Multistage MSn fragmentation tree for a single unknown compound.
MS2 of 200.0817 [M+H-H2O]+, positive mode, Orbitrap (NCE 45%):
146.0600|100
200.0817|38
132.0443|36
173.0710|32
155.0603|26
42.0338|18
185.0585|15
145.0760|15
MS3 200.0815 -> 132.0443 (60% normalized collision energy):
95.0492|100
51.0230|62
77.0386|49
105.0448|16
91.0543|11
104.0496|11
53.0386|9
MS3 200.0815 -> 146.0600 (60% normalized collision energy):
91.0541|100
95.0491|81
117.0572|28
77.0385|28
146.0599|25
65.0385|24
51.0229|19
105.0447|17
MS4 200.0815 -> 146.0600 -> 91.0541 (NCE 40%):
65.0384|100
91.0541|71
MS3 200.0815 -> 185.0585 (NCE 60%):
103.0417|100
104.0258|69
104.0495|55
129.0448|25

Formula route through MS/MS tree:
C11H10N3O+ -(C2H2N2)-> C9H8NO+ -(C2HNO)-> C7H7+
C11H10N3O+ -(CH3)-> C10H7N3O+
Q: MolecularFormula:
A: C11H11N3O2
Q: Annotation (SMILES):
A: Cn1cc(Nc2ccccc2)c(C(=O)O)n1
Q: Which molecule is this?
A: 1-methyl-4-(phenylamino)-1H-pyrazole-3-carboxylic acid
